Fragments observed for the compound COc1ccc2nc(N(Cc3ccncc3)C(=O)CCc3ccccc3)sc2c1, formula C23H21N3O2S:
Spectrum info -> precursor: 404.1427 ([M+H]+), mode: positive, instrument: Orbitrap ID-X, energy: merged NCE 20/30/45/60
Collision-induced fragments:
m/z,RelativeIntensity,ion
80.0494,221,C5H6N+
93.0572,169,C6H7N+
180.0352,225,C8H8N2OS+
256.0541,259,C13H10N3OS+
271.0775,999,
272.0854,175,C14H14N3OS+
386.1320,93,C23H20N3OS+
404.1427,1000,C23H22N3O2S+
